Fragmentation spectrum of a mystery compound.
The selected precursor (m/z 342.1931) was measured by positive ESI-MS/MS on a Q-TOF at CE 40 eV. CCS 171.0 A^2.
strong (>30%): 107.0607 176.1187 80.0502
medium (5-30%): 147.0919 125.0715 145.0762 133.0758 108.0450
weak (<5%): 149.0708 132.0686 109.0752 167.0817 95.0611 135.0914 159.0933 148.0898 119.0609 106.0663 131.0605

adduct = [M+H]+
formula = C18H23N5O2
smiles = CC(=O)NCc1cc(OC2CCN(Cc3ccnc(N)c3)C2)ccn1
